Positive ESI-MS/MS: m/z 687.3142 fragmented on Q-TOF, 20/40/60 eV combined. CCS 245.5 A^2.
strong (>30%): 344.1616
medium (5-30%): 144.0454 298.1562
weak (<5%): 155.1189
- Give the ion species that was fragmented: [2M+H]+
- What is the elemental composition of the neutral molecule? C18H21N3O4
- Molecular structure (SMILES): N#CCc1cccc(C(=O)N2CCN(C3(C(=O)O)CCOC3)CC2)c1
